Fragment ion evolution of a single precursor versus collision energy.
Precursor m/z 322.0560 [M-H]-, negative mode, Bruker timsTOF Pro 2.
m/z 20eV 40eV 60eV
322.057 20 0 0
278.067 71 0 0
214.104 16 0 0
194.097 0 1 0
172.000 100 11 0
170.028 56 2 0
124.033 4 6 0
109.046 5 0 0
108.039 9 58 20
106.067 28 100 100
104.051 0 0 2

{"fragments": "278.067 C14H13FNO2S-; 172.000 C7H5FO2S-; 170.028 C7H8NO2S-; 108.039 C7H5F-", "formula": "C15H14FNO4S", "smiles": "Cc1cc(F)c(S(=O)(=O)N(C)c2ccccc2)cc1C(=O)O"}
